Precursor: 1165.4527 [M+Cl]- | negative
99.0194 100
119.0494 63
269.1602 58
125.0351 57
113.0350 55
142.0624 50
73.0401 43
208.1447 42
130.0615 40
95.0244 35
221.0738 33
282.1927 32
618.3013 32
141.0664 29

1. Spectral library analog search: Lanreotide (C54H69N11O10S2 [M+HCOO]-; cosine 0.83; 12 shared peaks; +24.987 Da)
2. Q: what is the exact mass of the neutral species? 1130.4830
3. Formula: C57H70N12O9S2
4. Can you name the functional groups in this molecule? amide; lactam; phenol; primary amine; benzene ring; indole
5. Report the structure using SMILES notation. CC(C)C1NC(=O)C(CCCCN)NC(=O)C(Cc2c[nH]c3ccccc23)NC(=O)C(Cc2ccc(O)cc2)NC(=O)C(NC(=O)C(N)Cc2ccccc2)CSSCC(C(=O)NC(Cc2c[nH]c3ccccc23)C(N)=O)NC1=O
6. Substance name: Vapreotide
7. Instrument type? Orbitrap ID-X
8. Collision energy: stepped or merged NCE 20/30/60
